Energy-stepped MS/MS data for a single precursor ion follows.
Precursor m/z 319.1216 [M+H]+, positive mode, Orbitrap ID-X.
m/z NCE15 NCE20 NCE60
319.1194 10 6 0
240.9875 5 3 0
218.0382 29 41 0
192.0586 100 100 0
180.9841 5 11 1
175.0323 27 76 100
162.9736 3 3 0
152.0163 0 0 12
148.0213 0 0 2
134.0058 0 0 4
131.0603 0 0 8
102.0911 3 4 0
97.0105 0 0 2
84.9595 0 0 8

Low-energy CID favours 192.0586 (C9H10N3S+), whereas high-energy CID favours 175.0323 (C9H7N2S+).
Question: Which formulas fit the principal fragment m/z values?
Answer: 218.0382 C10H8N3OS+; 192.0586 C9H10N3S+; 175.0323 C9H7N2S+
Question: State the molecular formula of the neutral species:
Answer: C15H18N4O2S
Question: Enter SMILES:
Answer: c1cnc(-c2cccs2)c(CNC(=O)NC2CCOCC2)n1
